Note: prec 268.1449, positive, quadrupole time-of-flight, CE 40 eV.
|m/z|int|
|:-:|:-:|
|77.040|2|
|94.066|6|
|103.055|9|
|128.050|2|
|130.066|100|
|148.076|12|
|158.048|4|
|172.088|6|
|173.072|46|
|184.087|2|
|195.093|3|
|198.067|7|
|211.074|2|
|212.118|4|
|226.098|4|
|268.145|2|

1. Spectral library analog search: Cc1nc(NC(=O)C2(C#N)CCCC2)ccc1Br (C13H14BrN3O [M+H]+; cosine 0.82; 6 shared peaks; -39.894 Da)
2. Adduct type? [M+H]+
3. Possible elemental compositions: C16H17N3O (+1.7 ppm), C13H18FN3O2 (-2.6 ppm), C9H14FN9 (+7.5 ppm), C11H23FNO3P (-8.7 ppm); 12 CHNOPSFCl formulas within 10 ppm
4. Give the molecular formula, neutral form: C16H17N3O
5. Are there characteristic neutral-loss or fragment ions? 77.040 = phenyl
6. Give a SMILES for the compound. c1cccc(-c2noc(C3(C#N)CCCC3)n2)c1CC
